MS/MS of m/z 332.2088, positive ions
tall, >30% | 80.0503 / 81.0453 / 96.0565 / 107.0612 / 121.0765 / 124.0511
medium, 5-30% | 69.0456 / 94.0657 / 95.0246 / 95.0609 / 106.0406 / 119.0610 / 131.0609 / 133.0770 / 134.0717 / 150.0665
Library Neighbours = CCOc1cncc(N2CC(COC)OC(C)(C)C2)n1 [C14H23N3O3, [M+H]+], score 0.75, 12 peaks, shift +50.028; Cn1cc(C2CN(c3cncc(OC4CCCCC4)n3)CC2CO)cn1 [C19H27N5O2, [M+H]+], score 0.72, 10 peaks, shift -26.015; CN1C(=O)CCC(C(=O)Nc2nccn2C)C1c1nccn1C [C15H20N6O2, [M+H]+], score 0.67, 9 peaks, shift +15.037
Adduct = [M+H]+
Neutral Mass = 331.2008
Formula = C17H25N5O2
Precursor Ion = C17H26N5O2+
Smiles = CCOc1cncc(N2CC(CO)C(c3cnn(C(C)C)c3)C2)n1
Instrument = Bruker timsTOF Pro 2
Collision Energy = 60 eV
Ccs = 192.0
